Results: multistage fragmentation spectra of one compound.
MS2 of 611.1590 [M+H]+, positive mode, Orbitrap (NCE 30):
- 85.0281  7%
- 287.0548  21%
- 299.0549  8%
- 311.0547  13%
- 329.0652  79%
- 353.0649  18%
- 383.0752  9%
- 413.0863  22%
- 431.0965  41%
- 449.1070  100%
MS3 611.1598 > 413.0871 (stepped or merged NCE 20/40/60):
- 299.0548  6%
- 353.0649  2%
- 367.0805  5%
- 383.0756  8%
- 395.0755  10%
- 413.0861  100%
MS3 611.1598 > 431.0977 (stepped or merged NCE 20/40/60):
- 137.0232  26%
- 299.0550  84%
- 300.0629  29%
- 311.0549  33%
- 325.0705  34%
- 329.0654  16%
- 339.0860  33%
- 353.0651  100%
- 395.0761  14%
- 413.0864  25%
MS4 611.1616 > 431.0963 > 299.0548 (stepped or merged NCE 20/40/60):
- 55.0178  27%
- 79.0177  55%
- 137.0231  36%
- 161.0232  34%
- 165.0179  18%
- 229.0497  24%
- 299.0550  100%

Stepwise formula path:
C27H31O16+ -(C6H14O7)-> C21H17O9+
C27H31O16+ -(C6H12O6)-> C21H19O10+ -(C5H8O4)-> C16H11O6+
1. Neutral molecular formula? C27H30O16
2. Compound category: Phenylpropanoids and polyketides / Flavonoids
3. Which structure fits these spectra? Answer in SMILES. c1(O)cc(-c2cc(=O)c3c(O)cc(O)c(C4OC(CO)C(O)C(O)C4OC4OC(CO)C(O)C(O)C4O)c3o2)ccc1O
4. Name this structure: 2''-O-beta-L-galactopyranosylorientin
5. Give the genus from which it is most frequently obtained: Trollius
